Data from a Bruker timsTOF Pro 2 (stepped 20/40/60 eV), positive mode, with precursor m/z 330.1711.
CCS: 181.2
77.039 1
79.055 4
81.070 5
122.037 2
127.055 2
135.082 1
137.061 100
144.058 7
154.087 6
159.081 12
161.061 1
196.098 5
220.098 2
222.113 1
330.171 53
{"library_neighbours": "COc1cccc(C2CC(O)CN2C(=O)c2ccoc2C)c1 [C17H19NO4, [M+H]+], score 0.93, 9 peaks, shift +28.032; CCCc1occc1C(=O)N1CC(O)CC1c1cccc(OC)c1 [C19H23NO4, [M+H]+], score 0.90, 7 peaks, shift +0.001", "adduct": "[M+H]+", "neutral_mass": "329.1627", "candidate_formulas": "C12H29ClN3O3P (+1.0 ppm), C17H28FNS2 (-2.7 ppm), C19H23NO4 (+3.4 ppm), C19H24ClN3 (-6.2 ppm), C14H21F2N5O2 (-7.6 ppm); 35 CHNOPSFCl formulas within 10 ppm", "formula": "C19H23NO4", "smiles": "CCc1oc(C(=O)N2CC(O)CC2c2cccc(OC)c2)cc1C"}
